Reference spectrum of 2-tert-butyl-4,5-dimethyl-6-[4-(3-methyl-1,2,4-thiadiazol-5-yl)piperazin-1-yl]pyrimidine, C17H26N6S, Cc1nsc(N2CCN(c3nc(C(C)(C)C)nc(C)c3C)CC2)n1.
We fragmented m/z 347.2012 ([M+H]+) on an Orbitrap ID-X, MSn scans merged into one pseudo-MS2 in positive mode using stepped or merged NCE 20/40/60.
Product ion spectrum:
347.201 | 100 = C17H27N6S+
206.165 | 49 = C12H20N3+
274.203 | 45
58.995 | 20
168.059 | 18 = C7H10N3S+
190.134 | 17 = C11H16N3+
127.032 | 16 = C5H7N2S+
191.142 | 14 = C11H17N3+
